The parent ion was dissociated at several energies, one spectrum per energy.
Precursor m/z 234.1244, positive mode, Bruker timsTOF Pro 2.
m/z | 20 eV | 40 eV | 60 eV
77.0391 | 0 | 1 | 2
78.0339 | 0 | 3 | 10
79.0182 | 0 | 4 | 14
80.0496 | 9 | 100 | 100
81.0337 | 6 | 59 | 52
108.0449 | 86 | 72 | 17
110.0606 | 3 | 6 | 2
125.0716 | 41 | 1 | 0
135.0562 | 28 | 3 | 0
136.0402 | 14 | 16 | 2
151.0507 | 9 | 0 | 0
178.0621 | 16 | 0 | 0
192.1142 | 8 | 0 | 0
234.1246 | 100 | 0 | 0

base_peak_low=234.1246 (C12H16N3O2+); base_peak_high=80.0496 (C5H6N+)
Adduct	[M+H-CH3OH]+
Fragments	178.0621 C8H8N3O2+; 135.0562 C7H7N2O+; 125.0716 C6H9N2O+; 108.0449 C6H6NO+; 81.0337 C5H5O+; 80.0496 C5H6N+; 79.0182 C5H3O+
Formula	C13H19N3O3
Smiles	c1cc(CNc2nnc(C(C)(C)C)o2)oc1COC
